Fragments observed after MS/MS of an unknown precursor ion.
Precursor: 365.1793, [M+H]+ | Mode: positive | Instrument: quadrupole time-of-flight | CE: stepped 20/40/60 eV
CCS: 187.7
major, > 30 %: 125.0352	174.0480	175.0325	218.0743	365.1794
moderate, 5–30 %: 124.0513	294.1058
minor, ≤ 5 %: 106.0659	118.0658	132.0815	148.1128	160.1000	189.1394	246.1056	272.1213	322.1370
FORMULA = C18H22F2N4O2
SMILES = c1ccc(N2CCN(C(=O)c3cc(OC(F)F)n(C)n3)C(CC)C2)cc1
NAME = 1-[5-(difluoromethoxy)-1-methyl-1H-pyrazole-3-carbonyl]-2-ethyl-4-phenylpiperazine
